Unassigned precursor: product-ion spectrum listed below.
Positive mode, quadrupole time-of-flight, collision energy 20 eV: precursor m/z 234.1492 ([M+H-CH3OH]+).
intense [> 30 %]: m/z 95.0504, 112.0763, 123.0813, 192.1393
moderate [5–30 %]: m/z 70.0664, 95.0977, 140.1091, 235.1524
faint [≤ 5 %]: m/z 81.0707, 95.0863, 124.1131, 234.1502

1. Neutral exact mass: 265.1678
2. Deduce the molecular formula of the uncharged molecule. C15H23NO3
3. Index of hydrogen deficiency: 5
4. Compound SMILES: COC(=O)CC(NC(=O)CC1=CCCCC1)C1CC1
